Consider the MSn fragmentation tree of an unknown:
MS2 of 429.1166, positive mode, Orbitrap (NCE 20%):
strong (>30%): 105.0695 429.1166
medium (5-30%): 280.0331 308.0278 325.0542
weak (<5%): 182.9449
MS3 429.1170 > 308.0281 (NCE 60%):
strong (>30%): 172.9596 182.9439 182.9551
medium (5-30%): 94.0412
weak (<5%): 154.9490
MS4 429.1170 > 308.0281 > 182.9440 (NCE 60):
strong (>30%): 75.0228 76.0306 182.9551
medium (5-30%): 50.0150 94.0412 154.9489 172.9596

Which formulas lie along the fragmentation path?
C22H26BrN2O2+ -(C8H11N)-> C14H15BrNO2+ -(C7H11NO)-> C7H4BrO+
1. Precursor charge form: [M+H]+
2. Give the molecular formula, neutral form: C22H25BrN2O2
3. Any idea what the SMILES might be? Cc1ccc(CNC(=O)C2(C)CCCN(C(=O)c3cccc(Br)c3)C2)cc1
